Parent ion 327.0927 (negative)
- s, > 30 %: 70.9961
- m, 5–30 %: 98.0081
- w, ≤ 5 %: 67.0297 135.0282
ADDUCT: [M-H]-
CANDIDATE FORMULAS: C9H16N10S2 (-0.3 ppm), C16H16N4O2S (+1.8 ppm), C10H19Cl2FN6O (+5.6 ppm); 73 CHNOPSFCl formulas within 10 ppm
FORMULA: C16H16N4O2S
SMILES: Cc1ncsc1C(=O)Nc1cccc(OCCn2ccnc2)c1
INSTRUMENT: Bruker timsTOF Pro 2
COLLISION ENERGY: 60 eV
CCS: 179.5
